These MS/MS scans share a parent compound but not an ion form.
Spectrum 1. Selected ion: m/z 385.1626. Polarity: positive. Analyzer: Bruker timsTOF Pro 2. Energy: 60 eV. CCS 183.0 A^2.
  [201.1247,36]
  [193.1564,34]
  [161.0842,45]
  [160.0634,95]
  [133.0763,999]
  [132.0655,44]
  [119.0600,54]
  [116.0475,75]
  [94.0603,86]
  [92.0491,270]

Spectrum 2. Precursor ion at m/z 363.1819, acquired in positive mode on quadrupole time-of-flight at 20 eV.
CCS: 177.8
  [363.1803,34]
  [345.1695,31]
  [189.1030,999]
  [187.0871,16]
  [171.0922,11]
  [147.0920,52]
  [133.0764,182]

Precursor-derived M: 362.1734 from 385.1626 as [M+Na]+, 362.1746 from 363.1819 as [M+H]+.
Formula	C21H22N4O2
Fragments	from the [M+Na]+ precursor, 160.0634 C9H8N2O+; 133.0763 C8H9N2+; 119.0600 C7H7N2+; 116.0475 C6H7NNa+; 92.0491 C6H6N+
Smiles	CC1CN(Cc2nc(CCc3ccccc3)no2)c2ccccc2NC1=O
